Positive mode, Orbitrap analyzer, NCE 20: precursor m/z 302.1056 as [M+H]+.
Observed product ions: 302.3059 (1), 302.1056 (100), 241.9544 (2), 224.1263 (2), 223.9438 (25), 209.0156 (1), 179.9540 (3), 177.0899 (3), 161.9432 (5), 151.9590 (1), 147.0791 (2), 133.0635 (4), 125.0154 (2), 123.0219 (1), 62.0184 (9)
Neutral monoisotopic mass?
301.0982
Which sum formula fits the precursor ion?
C16H17ClN3O+
Interpreted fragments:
177.0899 C9H11N3O+; 133.0635 C7H7N3+
Propose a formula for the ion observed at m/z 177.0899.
C9H11N3O+
Single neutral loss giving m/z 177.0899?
C7H6Cl
Any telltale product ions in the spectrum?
125.0154 = chlorobenzyl
MolecularFormula:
C16H16ClN3O
How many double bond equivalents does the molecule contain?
10
Q: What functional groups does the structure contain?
alcohol; benzene ring; imidazole; aryl chloride
Annotation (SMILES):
OCCNc1nc2ccccc2n1Cc1cccc(Cl)c1
